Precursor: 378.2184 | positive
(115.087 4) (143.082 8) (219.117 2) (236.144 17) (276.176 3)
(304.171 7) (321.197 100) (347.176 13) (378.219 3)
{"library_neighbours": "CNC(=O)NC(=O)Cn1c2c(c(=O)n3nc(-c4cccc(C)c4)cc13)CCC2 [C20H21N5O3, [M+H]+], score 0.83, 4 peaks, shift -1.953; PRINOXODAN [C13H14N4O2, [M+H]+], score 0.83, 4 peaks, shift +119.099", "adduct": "[M+H]+", "formula": "C23H27N3O2", "fragments": "347.176 C22H23N2O2+; 321.197 C21H25N2O+; 236.144 C17H18N+", "smiles": "N(CC1CC2c3ccccc3C1c1ccccc12)C(=O)C(C)(C)NC(=O)NC", "instrument": "Bruker timsTOF Pro 2", "collision_energy": "20 eV", "ccs": "194.9"}
